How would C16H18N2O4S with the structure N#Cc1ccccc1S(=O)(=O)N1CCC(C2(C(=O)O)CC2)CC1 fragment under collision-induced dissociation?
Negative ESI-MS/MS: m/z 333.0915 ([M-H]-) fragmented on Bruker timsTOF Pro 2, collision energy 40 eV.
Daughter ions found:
Masse 102.035 Int. 23 C7H4N-
Masse 117.046 Int. 100
Masse 165.997 Int. 9 C7H4NO2S-
Masse 181.008 Int. 84 C7H5N2O2S-
